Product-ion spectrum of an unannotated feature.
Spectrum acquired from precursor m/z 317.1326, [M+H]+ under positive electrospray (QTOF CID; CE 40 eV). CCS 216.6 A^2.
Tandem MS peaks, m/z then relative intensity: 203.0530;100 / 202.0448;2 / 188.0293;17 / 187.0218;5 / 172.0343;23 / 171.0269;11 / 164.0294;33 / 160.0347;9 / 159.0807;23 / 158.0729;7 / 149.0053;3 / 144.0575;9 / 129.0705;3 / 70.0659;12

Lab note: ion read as [M+H]+, so M = 317.1326 - 1.0073 = 316.1253 Da.
Filtering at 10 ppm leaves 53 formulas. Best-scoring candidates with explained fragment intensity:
C8H22FN6O2PS +2.1 ppm, 79%
C11H19F3N2O5 +2.3 ppm, 64%
C17H20N2O2S +2.5 ppm, 94%
C10H17FN8OS +7.3 ppm, 95%
Candidate C17H20N2O2S preferred (+2.5 ppm, RDBE 9); candidates such as C10H17FN8OS achieve the same coverage only with more heteroatom kinds.
Annotated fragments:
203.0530 C12H11OS+, loss of C5H10N2O
188.0293 C11H8OS+, loss of C6H13N2O
172.0343 C11H8S+, loss of C6H13N2O2
171.0269 C11H7S+, loss of C6H14N2O2
164.0294 C9H8OS+, loss of C8H13N2O
160.0347 C10H8S+, loss of C7H13N2O2
70.0659 C4H8N+, loss of C13H13NO2S; pyrrolinium (proline/pyrrolidine immonium)
Interpreted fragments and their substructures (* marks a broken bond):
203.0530 *Cc1cc(-c2ccc(OC)cc2)cs1
188.0293 *c1cc(-c2ccc(OC)cc2)cs1
172.0343 *Cc1cc(-c2ccc(*)cc2)cs1
171.0269 *Cc1cc(-c2ccc(*)cc2)cs1
In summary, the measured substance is COc1ccc(-c2csc(CNC(=O)C3CCCN3)c2)cc1, of composition C17H20N2O2S.
